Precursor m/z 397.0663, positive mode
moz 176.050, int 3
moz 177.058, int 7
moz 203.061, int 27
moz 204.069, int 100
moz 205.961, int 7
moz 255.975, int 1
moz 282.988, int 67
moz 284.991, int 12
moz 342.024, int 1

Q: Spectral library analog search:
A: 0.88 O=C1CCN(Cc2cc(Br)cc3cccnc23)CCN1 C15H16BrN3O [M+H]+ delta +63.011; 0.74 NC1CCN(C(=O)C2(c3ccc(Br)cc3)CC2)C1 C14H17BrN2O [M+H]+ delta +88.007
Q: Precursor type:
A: [M+H]+
Q: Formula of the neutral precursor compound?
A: C19H17BrN4O
Q: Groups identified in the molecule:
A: amide, primary amine, benzene ring, pyridine, pyrrolidine, aryl bromide
Q: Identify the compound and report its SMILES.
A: NC1CCN(C(=O)c2cc(-c3cccnc3)nc3c(Br)cccc23)C1
Q: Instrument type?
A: Bruker timsTOF Pro 2
Q: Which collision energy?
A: 60 eV
Q: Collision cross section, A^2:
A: 194.6
